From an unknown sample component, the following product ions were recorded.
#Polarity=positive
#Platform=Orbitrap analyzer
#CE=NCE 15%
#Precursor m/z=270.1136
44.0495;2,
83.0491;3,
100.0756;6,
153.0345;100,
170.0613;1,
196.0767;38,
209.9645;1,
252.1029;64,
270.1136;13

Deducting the [M+H]+ adduct from the precursor gives 270.1136 - 1.0073 = 269.1063 Da.
We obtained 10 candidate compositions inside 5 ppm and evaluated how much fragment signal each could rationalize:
C13H16FNO4 0.0 ppm, 100%
C9H21ClN3O2P +1.2 ppm, 100%
C7H17FN5O3P +3.8 ppm, 100%
Candidate C13H16FNO4 preferred (0.0 ppm, RDBE 6); candidates such as C9H21ClN3O2P achieve the same coverage only with more heteroatom kinds.
Peak-by-peak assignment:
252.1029 C13H15FNO3+, loss of water (H2O)
196.0767 C10H11FNO2+, loss of C3H6O2
153.0345 C8H6FO2+, loss of C5H11NO2
100.0756 C5H10NO+, loss of C8H7FO3
83.0491 C5H7O+, loss of C8H10FNO3
Structural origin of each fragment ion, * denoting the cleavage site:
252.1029 *C(=O)C(C)C(C)NC(=O)c1ccc(OC)cc1F
196.0767 *C(C)NC(=O)c1ccc(OC)cc1F
153.0345 *C(=O)c1ccc(OC)cc1F
83.0491 *C(=O)C(C)C(*)C
Note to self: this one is COc1ccc(C(=O)NC(C)C(C)C(=O)O)c(F)c1, C13H16FNO4.
